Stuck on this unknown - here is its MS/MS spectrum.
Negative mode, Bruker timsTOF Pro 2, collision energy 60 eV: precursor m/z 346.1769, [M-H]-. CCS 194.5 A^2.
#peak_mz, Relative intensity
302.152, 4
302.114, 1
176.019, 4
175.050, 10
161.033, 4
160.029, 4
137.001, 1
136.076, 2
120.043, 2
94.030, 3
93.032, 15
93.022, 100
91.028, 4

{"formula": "C18H25N3O4", "groups": "amide, lactam, pyridine", "smiles": "C1COCCC1N1CCC(NC(=O)c2cncc(OC(C)C)c2)C1=O"}
